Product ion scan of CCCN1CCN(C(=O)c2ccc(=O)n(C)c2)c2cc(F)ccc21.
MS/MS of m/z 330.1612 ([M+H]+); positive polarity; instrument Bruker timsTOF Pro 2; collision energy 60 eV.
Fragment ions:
[80.0494 [27] 84.0443 [17] 95.0132 [26] 108.0446 [30] 109.0525 [100] 136.0404 [38] 137.0518 [20] 138.0555 [40] 149.0517 [25] 150.0594 [27] 151.0668 [26] 165.0823 [25]]
CCS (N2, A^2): 179.7
